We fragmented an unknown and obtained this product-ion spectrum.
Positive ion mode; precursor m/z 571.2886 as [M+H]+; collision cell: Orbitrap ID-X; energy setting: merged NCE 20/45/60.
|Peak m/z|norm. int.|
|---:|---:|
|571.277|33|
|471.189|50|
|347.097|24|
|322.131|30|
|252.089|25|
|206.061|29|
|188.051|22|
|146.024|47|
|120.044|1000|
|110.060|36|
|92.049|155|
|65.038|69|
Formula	C29H34N10O3
Smiles	CCn1nnc2c(N3CCOCC3)nc(-c3ccc(NC(=O)Nc4ccc(C(=O)N5CCN(C)CC5)cc4)cc3)nc21
